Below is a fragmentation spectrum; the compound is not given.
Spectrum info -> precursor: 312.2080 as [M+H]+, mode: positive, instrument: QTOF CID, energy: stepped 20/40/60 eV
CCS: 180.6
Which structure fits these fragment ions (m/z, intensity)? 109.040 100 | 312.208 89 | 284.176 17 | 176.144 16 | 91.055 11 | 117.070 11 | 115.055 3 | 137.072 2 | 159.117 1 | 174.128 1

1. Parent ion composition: C19H26N3O+
2. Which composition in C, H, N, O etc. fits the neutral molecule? C19H25N3O
3. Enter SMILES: CCn1nc(C)cc1C(=O)N1CCC(c2ccccc2)C(C)C1
